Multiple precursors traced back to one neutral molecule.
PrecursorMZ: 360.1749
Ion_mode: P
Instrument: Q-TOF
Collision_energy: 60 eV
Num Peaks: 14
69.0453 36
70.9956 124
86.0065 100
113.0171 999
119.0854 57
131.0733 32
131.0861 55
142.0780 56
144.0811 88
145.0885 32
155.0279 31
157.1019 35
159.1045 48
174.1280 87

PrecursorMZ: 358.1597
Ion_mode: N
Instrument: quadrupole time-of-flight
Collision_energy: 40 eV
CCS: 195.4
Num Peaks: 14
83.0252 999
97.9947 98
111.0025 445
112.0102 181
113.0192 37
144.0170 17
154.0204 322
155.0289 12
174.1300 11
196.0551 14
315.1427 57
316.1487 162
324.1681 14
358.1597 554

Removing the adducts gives 359.1676 from 360.1749 as [M+H]+, 359.1670 from 358.1597 as [M-H]-.
- Which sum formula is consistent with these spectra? C19H25N3O2S
- Annotated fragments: from the [M-H]- precursor, 316.1487 C17H22N3OS-, 154.0204 C6H6N2OS-, 112.0102 C4H4N2S-, 111.0025 C4H3N2S-, 97.9947 C3H2N2S-
- Give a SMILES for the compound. CC(=O)Nc1nc(CN2CC(c3cc(C)ccc3C)OCC2C)cs1
- Compound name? N-(4-{[2-(2,5-dimethylphenyl)-5-methylmorpholin-4-yl]methyl}-1,3-thiazol-2-yl)acetamide
